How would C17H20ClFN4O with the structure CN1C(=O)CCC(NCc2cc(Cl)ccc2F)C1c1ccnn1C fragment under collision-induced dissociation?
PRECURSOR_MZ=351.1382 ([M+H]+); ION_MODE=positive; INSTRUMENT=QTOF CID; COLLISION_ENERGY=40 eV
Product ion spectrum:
Ion m/z	RelativeIntensity [%]	label
143.007	100	C7H5ClF+
150.103	14
177.090	11
237.060	6	C12H11ClFN2+
278.086	6	C14H14ClFN3+
148.088	5
266.086	5	C13H14ClFN3+
149.095	5
292.101	4	C15H16ClFN3+
95.061	2
136.088	2
164.119	2
Ion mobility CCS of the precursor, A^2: 202.6
